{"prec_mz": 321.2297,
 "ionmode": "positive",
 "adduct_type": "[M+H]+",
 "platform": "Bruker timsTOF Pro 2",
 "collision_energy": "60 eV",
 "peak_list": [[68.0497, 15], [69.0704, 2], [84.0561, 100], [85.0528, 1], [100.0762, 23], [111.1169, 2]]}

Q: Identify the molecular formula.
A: C17H28N4O2
Q: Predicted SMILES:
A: COC1CC(c2nncn2C)N(C(=O)C2CCC(C)(C)CC2)C1
